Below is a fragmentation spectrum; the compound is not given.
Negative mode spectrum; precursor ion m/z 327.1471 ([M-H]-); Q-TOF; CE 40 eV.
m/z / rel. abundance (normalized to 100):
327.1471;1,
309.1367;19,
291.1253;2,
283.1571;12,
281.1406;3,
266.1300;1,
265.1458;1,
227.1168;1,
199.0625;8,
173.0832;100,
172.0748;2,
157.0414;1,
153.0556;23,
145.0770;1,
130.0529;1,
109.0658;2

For [M-H]- the neutral molecule weighs 327.1471 + 1.0073 = 328.1544.
Formula: C17H20N4O3, +2.5 ppm, RDBE 10 (one of 44 candidates at 10 ppm).
Fragment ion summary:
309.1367 C17H17N4O2-, loss of water (H2O)
283.1571 C16H19N4O-, loss of carbon dioxide (CO2)
199.0625 C10H7N4O-, loss of C7H12O2
173.0832 C9H9N4-, loss of C8H10O3
153.0556 C8H9O3-, loss of C9H10N4
Bond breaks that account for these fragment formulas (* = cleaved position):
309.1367 *C(=O)C1CCC(C(=O)Nc2cccc(-c3n[nH]c(C)n3)c2)CC1
283.1571 *C1CCC(C(=O)Nc2cccc(-c3n[nH]c(C)n3)c2)CC1
199.0625 *C(=O)Nc1cccc(-c2n[nH]c(C)n2)c1
173.0832 *Nc1cccc(-c2n[nH]c(C)n2)c1
The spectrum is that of (1r,4r)-4-{[3-(5-methyl-1H-1,2,4-triazol-3-yl)phenyl]carbamoyl}cyclohexane-1-carboxylic acid, C17H20N4O3, SMILES C1(C(=O)Nc2cccc(-c3n[nH]c(C)n3)c2)CCC(C(=O)O)CC1.
